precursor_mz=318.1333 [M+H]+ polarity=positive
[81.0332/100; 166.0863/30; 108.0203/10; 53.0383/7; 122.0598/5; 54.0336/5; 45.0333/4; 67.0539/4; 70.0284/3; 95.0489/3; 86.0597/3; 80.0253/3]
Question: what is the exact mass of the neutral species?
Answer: 317.1263
Question: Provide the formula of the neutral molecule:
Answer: C17H19NO5
Question: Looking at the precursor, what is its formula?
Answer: C17H20NO5+
Question: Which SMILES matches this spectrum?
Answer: COc1ccccc1OCc1ccc(C(=O)N2CCOCC2)o1
Question: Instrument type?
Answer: Orbitrap ID-X
Question: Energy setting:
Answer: 60% (normalized)
